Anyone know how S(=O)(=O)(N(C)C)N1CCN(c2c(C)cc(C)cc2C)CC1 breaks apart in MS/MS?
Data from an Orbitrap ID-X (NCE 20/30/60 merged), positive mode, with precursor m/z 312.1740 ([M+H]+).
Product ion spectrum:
#m/z int label
56.0492 0.04 C3H6N+
145.0883 0.02 C10H11N+
146.0963 0.03 C10H12N+
147.1041 0.03 C10H13N+
160.1119 0.03 C11H14N+
162.1276 1.00 C11H16N+
179.0979 0.02
203.1542 0.15 C13H19N2+
204.1620 0.19 C13H20N2+
312.1741 0.70 C15H26N3O2S+
